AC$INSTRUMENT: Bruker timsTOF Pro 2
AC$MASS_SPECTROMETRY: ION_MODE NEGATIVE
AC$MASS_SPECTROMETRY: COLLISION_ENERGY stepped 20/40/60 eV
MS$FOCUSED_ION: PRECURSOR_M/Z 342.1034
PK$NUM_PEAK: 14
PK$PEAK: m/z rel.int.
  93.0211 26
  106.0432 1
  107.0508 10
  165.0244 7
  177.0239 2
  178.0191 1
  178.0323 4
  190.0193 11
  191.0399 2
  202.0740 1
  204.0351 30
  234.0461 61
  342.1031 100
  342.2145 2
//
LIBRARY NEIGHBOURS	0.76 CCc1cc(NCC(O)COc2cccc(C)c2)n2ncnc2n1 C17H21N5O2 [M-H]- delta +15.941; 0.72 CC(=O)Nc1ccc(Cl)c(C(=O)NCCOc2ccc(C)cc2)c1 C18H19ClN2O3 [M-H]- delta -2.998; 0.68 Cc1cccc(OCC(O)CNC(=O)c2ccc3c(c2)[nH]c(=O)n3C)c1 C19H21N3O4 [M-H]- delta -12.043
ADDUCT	[M-H]-
FORMULA	C16H17N5O2S
FRAGMENTS	234.0461 C9H8N5OS-, 204.0351 C8H6N5S-, 190.0193 C7H4N5S-, 165.0244 C6H5N4S-, 107.0508 C7H7O-
RDBE	11
SMILES	Cc1cccc(OCCNC(=O)c2sc(-c3nnc[nH]3)nc2C)c1
